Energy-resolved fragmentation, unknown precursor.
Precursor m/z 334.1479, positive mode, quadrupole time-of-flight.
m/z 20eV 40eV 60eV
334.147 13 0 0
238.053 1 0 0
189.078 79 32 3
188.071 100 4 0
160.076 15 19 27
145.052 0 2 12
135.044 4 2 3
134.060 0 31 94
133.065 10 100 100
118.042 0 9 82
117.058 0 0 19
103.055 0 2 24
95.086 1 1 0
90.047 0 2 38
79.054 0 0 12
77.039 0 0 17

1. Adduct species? [M+H]+
2. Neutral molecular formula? C18H23NO3S
3. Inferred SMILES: COc1ccc(-c2nc(CS(=O)CC3CCCCC3)co2)cc1
